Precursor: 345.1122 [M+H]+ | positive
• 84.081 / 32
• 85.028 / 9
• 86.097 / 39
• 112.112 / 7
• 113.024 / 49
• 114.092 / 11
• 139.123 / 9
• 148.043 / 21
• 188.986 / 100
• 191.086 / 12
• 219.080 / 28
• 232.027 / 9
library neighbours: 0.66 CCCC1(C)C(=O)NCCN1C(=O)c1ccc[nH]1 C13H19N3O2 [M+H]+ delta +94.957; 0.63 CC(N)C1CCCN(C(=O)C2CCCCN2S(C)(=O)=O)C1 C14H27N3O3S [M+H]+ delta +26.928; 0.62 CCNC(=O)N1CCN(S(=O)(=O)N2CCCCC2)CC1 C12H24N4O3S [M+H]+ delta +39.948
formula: C14H20N2O6S
smiles: COC(=O)c1ccc(S(=O)(=O)NC(C)C(=O)N2CCCCC2)o1
name: methyl 5-{[1-oxo-1-(piperidin-1-yl)propan-2-yl]sulfamoyl}furan-2-carboxylate
instrument: Bruker timsTOF Pro 2
collision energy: 40 eV
ccs: 172.2
